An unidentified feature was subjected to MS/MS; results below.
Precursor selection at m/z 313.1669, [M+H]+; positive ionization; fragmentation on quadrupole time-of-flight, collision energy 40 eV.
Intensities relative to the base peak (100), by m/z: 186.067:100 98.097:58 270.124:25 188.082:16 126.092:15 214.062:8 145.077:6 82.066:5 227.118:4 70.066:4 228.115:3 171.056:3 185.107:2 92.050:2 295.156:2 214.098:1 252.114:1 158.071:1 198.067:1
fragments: 270.124 C15H16N3O2+; 186.067 C10H8N3O+; 98.097 C6H12N+
formula: C17H20N4O2
rdbe: 10
groups: amide; secondary amine; benzene ring; piperidine; pyrimidine
smiles: CC1NCCCC1C(=O)Nc1ccc(Oc2ncccn2)cc1
name: 2-methyl-N-[4-(pyrimidin-2-yloxy)phenyl]piperidine-3-carboxamide
